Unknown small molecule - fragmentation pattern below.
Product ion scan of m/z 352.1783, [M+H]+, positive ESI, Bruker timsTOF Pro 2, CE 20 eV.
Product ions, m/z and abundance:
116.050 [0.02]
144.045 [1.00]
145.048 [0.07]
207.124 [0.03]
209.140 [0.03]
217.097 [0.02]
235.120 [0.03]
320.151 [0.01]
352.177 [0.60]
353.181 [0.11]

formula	C19H21N5O2
smiles	COC1CC(c2nc(C3CC3)n[nH]2)N(C(=O)c2ccc3cc[nH]c3c2)C1
